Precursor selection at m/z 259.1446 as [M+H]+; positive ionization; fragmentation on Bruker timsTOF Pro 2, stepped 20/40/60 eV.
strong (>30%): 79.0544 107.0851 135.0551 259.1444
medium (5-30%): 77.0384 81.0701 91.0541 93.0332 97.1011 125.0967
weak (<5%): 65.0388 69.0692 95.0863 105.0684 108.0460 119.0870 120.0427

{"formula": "C15H18N2O2", "smiles": "Oc1ccc(-c2noc(CCC3CCCC3)n2)cc1", "name": "4-[5-(2-cyclopentylethyl)-1,2,4-oxadiazol-3-yl]phenol"}
